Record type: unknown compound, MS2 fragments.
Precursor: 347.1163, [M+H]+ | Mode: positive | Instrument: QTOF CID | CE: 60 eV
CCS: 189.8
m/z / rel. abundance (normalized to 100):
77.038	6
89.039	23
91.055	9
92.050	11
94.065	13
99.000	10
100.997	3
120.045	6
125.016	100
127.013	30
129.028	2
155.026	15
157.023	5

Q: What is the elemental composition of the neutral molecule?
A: C18H19ClN2O3
Q: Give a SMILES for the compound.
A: CCNC(=O)c1cccc(NC(=O)Cc2cc(Cl)ccc2OC)c1
